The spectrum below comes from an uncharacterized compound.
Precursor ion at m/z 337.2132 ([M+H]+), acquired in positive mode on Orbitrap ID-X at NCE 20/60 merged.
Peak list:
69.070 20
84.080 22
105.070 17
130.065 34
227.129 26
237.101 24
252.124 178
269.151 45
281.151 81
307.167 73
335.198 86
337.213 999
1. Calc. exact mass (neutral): 336.2062
2. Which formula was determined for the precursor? C19H25N6+
3. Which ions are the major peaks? 307.167 C17H19N6+, 281.151 C15H17N6+, 252.124 C14H14N5+
4. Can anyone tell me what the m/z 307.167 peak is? C17H19N6+
5. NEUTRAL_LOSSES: C5H11N (piperidine) to 252.124
6. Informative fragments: 84.080 = tetrahydropyridinium (piperidine type)
7. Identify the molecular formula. C19H24N6
8. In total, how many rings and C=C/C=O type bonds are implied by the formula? 11
9. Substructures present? aniline nitrogen; benzene ring; piperidine; pyrazole; pyrimidine
10. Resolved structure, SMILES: Cc1ccc(Nc2nc(N3CCCCC3)nc3c2cnn3C)c(C)c1
